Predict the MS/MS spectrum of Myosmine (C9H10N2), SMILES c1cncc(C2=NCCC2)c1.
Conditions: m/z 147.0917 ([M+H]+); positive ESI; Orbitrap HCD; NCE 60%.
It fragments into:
```text
105.044, int 100 C6H5N2+
104.049, int 77 C7H6N+
147.091, int 49 C9H11N2+
78.033, int 41 C5H4N+
145.076, int 29
130.065, int 21 C9H8N+
118.065, int 17 C8H8N+
120.080, int 16
44.049, int 15
91.054, int 13
103.054, int 11
117.057, int 10 C8H7N+
77.038, int 9
132.068, int 8 C8H8N2+
```
